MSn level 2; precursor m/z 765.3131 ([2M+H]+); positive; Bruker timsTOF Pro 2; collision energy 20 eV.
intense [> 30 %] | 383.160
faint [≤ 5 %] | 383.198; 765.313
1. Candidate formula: C21H22N2O5
2. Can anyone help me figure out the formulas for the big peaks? 383.160 C21H23N2O5+
3. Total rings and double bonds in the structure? 12
